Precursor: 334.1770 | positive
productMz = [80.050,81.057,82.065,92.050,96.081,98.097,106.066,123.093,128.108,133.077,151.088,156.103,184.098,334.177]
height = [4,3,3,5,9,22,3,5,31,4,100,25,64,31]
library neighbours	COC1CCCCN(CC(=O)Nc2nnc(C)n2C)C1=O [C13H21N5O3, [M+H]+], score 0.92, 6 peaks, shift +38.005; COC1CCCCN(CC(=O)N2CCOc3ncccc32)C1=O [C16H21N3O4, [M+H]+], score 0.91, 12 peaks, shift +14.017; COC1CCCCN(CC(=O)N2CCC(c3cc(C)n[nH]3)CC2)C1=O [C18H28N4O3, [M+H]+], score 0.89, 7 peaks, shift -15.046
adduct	[M+H]+
formula	C17H23N3O4
fragments	184.098 C9H14NO3+, 156.103 C8H14NO2+, 151.088 C8H11N2O+, 128.108 C7H14NO+, 98.097 C6H12N+
groups	amide, lactam, methoxy, pyridine
smiles	COC1CCCCN(CC(=O)N2CCOc3ncc(C)cc32)C1=O
instrument	Bruker timsTOF Pro 2
collision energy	20/40/60 eV combined
ccs	179.3
